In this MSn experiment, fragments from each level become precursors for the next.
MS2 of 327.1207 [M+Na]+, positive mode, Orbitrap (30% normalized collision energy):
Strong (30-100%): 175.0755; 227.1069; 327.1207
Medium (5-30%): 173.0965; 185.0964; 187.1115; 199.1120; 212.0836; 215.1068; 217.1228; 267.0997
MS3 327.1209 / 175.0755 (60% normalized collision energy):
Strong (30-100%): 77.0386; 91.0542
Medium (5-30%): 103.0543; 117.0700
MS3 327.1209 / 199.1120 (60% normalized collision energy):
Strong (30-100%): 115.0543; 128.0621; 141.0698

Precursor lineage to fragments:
C17H20NaO5+, minus C6H9NaO3 gives C11H11O2+
C17H20NaO5+, minus C3H5NaO4 gives C14H15O+
From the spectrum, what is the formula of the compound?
C17H20O5
Inferred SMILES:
CC(=O)OC1c2c(C)coc2C(=O)C23OC2CCC(C)C13C
Compound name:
1,10-Epoxydecompositin
